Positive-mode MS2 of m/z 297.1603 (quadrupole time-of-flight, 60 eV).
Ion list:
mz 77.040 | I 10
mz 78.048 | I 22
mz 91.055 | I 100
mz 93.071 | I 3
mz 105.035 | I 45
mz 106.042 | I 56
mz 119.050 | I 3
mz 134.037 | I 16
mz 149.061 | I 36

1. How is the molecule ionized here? [M+H]+
2. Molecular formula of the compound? C18H20N2O2
3. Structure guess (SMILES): COc1ccc(C)cc1C(=O)N(Cc1ccccn1)C1CC1
